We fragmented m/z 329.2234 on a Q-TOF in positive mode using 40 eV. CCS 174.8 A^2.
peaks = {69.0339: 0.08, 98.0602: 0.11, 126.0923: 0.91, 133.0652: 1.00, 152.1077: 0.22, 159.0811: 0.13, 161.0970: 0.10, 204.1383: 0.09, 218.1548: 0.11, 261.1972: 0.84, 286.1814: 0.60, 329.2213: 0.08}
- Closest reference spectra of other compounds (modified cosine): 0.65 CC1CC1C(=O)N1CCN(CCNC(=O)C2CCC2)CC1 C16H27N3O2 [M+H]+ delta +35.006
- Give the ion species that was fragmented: [M+H]+
- Candidate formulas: C13H28N8S (+1.1 ppm), C18H33O3P (-1.9 ppm), C12H30ClFN6O (+2.3 ppm), C20H28N2O2 (+3.2 ppm), C14H30F2N2O4 (-3.8 ppm); 19 CHNOPSFCl formulas within 10 ppm
- What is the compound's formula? C20H28N2O2
- Main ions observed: 261.1972 C16H25N2O+; 133.0652 C9H9O+; 126.0923 C7H12NO+
- What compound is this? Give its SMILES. C1COc2ccc(CCCN3CCCN(C(=O)C4CC4)CC3)cc21
